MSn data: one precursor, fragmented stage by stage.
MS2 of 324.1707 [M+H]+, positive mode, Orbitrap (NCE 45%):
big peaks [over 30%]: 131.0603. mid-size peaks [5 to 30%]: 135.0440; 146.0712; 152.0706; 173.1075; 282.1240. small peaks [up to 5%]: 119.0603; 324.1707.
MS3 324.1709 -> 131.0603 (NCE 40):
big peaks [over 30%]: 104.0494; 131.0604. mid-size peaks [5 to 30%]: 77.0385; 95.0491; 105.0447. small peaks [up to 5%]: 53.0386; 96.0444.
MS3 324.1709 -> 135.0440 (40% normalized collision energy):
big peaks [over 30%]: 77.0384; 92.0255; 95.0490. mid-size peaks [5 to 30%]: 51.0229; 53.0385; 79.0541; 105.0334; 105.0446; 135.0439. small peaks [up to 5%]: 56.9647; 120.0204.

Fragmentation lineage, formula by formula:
C19H22N3O2+ -(C11H15NO2)-> C8H7N2+
C19H22N3O2+ -(C11H15N3)-> C8H7O2+
Formula: C19H21N3O2
Smiles: COc1ccccc1C(=O)NCc1ccc2c(c1)ncn2C(C)C
Name: 2-METHOXY-N-{[1-(PROPAN-2-YL)-1H-1,3-BENZODIAZOL-5-YL]METHYL}BENZAMIDE
